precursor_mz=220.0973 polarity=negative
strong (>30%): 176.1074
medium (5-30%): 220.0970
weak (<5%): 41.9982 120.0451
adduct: [M-H]-
candidate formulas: C7H16ClN5O (+1.1 ppm), C10H17F2NS (-1.8 ppm), C6H16N5O2P (+1.9 ppm), C12H15NO3 (-2.8 ppm)
formula: C12H15NO3
smiles: CC(C)(C)NC(=O)c1ccccc1C(=O)O
instrument: Orbitrap ID-X
collision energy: merged NCE 20/30/60
